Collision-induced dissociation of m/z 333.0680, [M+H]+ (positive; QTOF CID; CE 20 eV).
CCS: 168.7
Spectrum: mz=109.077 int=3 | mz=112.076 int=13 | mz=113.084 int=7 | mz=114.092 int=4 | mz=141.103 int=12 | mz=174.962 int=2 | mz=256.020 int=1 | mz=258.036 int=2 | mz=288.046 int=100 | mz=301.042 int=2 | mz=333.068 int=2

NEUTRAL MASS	332.0598
PRECURSOR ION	C13H18ClN2O4S+
FRAGMENTS	288.046 C12H15ClNO3S+; 141.103 C7H13N2O+; 114.092 C6H12NO+; 113.084 C6H11NO+; 112.076 C6H10NO+; 109.077 C6H9N2+
NEUTRAL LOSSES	CH3NO (formamide (or NH3 + CO)) to 288.046
FORMULA	C13H17ClN2O4S
RDBE	6
GROUPS	amide; methoxy; sulfonamide; benzene ring; pyrrolidine; aryl chloride
SMILES	COCC1(C(N)=O)CCCN1S(=O)(=O)c1ccc(Cl)cc1
NAME	1-(4-chlorobenzenesulfonyl)-2-(methoxymethyl)pyrrolidine-2-carboxamide
